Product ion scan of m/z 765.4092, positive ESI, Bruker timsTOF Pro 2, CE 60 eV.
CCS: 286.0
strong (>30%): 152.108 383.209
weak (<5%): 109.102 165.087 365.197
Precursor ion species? [2M+H]+. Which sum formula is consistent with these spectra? C21H26N4O3. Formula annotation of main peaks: 383.209 C21H27N4O3+, 152.108 C9H14NO+. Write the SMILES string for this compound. O=C(CC1CC2CCC(C1)N2)Nc1ccc(OCc2noc(C3CC3)n2)cc1. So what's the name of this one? 2-{8-azabicyclo[3.2.1]octan-3-yl}-N-{4-[(5-cyclopropyl-1,2,4-oxadiazol-3-yl)methoxy]phenyl}acetamide.
